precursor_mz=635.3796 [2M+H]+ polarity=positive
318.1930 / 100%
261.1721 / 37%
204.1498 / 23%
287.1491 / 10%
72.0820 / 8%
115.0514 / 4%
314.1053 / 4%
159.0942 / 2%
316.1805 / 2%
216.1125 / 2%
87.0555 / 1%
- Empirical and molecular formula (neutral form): C16H23N5O2
- What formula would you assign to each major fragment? 318.1930 C16H24N5O2+, 287.1491 C15H19N4O2+, 261.1721 C14H21N4O+, 204.1498 C12H18N3+, 72.0820 C4H10N+
- Record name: N-{1-[2-(dimethylamino)ethyl]-1H-indol-6-yl}-2-[(methylcarbamoyl)amino]acetamide
- Translate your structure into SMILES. CNC(=O)NCC(=O)Nc1ccc2ccn(CCN(C)C)c2c1
- MS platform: Bruker timsTOF Pro 2
- Which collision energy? 20/40/60 eV combined
- CCS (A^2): 236.8
